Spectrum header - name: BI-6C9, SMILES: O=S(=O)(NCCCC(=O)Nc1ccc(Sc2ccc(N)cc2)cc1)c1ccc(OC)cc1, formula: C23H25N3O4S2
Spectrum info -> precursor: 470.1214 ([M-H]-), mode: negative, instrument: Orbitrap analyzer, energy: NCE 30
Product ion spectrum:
(470.120,9) (254.049,3) (215.065,78) (186.023,100) (171.012,29) (123.015,3)
